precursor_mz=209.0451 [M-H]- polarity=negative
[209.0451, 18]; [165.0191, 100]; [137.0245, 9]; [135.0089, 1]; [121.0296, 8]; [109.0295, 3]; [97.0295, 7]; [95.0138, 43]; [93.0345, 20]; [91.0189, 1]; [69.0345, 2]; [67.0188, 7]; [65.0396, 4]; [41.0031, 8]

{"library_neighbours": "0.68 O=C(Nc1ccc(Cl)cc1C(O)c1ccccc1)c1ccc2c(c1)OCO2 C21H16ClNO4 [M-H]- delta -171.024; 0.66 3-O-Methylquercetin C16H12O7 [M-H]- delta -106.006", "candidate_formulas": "C8H12F2O2S (-1.1 ppm), C5H11ClN4O3 (+1.9 ppm), C10H10O5 (-2.1 ppm), C11H11FOS (+4.3 ppm); 5 CHNOPSFCl formulas within 5 ppm", "formula": "C10H10O5", "class": "Benzenoids > Benzene and substituted derivatives > Benzoic acids and derivatives", "groups": "lactone; phenol; alcohol; benzene ring", "smiles": "Oc1cc(O)c2c(c1)C(O)C(C)OC2=O", "instrument": "Orbitrap ID-X, MSn scans merged into one pseudo-MS2", "collision_energy": "stepped or merged NCE 20/30/40/60"}
